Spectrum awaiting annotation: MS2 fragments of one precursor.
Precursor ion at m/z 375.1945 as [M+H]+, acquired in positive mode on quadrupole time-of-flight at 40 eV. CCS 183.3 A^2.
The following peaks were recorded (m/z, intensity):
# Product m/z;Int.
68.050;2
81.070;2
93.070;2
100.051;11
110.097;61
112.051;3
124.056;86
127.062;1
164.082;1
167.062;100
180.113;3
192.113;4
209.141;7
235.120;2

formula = C18H23FN6O2
smiles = Cn1c(C2C(C3CC3)CCN2C(=O)NCCc2ncccc2F)n[nH]c1=O
